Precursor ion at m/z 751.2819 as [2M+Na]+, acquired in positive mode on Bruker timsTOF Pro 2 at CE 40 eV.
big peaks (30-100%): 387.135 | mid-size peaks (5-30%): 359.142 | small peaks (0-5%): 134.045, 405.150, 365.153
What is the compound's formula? C18H24N2O4S. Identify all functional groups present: sulfonamide, benzene ring. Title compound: 4-(cyclohexylmethoxy)-N-(3,4-dimethyl-1,2-oxazol-5-yl)benzene-1-sulfonamide. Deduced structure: Cc1noc(NS(=O)(=O)c2ccc(OCC3CCCCC3)cc2)c1C.
